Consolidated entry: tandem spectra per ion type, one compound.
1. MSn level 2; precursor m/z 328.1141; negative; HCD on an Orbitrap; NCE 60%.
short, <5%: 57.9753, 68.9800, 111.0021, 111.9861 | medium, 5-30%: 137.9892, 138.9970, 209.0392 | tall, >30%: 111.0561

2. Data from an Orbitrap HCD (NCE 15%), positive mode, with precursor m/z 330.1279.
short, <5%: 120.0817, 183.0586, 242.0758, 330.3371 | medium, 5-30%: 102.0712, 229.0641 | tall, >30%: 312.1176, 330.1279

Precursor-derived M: 329.1214 from 328.1141 as [M-H]-, 329.1206 from 330.1279 as [M+H]+.
formula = C14H20FN3O3S
fragments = from the [M+H]+ precursor, 312.1176 C14H19FN3O2S+, 102.0712 C5H9FN+
smiles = CC(C)C(=O)Nc1nc(CC(=O)N2CC(F)CC2CO)cs1
